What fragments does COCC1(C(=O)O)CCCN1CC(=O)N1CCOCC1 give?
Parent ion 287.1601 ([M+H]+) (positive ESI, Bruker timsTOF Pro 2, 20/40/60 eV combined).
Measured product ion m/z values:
BEGIN PEAKS
287.1608: 57 [C13H23N2O5+]
255.1348: 6 [C12H19N2O4+]
241.1558: 78 [C12H21N2O3+]
172.0979: 100 [C8H14NO3+]
144.1031: 7 [C7H14NO2+]
126.0921: 26 [C7H12NO+]
114.0921: 49 [C6H12NO+]
110.0607: 3 [C6H8NO+]
98.0607: 9 [C5H8NO+]
96.0815: 21 [C6H10N+]
94.0656: 9 [C6H8N+]
82.0658: 11 [C5H8N+]
END PEAKS
